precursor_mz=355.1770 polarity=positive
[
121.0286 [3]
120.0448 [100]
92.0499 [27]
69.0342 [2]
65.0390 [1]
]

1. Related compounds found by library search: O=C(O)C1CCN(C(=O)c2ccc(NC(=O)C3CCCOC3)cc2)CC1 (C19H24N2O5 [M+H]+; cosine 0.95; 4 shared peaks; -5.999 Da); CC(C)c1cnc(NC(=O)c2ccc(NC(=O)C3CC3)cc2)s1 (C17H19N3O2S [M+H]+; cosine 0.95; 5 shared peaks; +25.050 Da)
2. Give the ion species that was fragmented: [M+H]+
3. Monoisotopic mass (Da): 354.1692
4. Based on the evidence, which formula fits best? C19H22N4O3
5. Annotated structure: C(=O)(Nc1ccc(C(=O)N2CCC(c3nc(C)no3)CC2)cc1)C1CC1
6. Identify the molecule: N-{4-[4-(3-methyl-1,2,4-oxadiazol-5-yl)piperidine-1-carbonyl]phenyl}cyclopropanecarboxamide
7. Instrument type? Bruker timsTOF Pro 2
8. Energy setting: 60 eV
9. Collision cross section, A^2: 196.8
